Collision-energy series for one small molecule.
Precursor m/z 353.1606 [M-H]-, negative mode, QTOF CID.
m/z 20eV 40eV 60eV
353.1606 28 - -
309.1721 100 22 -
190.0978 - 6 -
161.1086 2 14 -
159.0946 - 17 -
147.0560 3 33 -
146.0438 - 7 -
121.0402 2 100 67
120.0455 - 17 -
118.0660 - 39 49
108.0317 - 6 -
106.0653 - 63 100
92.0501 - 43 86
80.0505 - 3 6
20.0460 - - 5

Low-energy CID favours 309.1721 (C18H21N4O-), whereas high-energy CID favours 106.0653 (C7H8N-).
1. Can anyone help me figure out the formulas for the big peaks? 309.1721 C18H21N4O-, 161.1086 C10H13N2-, 147.0560 C8H7N2O-, 121.0402 C6H5N2O-, 120.0455 C7H6NO-, 118.0660 C8H8N-, 106.0653 C7H8N-, 92.0501 C6H6N-
2. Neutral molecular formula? C19H22N4O3
3. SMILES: O=C(O)c1ccc(C(=O)NCCN2CCN(c3ccccc3)CC2)nc1
